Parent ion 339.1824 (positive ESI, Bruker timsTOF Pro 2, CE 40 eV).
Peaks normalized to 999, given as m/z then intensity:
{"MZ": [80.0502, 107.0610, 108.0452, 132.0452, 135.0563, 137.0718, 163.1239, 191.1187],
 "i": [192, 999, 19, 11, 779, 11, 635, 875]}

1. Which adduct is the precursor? [M+H]+
2. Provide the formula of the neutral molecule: C19H22N4O2
3. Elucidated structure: CC(C)Cn1ncc(C(=O)NCc2nc3ccccc3o2)c1C1CC1
